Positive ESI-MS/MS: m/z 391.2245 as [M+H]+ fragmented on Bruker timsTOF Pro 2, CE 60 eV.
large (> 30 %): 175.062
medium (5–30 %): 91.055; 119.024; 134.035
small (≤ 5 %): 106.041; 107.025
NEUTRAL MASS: 390.2168
PRECURSOR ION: C22H27N6O+
FRAGMENTS: 175.062 C8H7N4O+, 91.055 C7H7+
DIAGNOSTIC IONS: 91.055 = benzyl/tropylium
FORMULA: C22H26N6O
RDBE: 13
GROUPS: tertiary amine; urea; benzene ring; pyridine; pyrrolidine
SMILES: Cc1nc2ccc(NC(=O)N3CCC4(CCN(Cc5ccccc5)C4)C3)cn2n1
